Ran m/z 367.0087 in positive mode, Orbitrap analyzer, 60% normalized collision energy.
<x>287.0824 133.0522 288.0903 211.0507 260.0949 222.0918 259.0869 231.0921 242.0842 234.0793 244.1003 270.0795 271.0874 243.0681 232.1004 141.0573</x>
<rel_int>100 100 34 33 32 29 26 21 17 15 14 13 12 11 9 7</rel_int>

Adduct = [M+H]+
Precursor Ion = C18H12BrN2O2+
Formula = C18H11BrN2O2
Class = Phenylpyridines
Groups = phenol; nitrile; benzene ring; pyridine; aryl bromide
Smiles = N#Cc1c(-c2ccccc2)cc(-c2cc(Br)ccc2O)[nH]c1=O
Name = TCS PIM-1 1
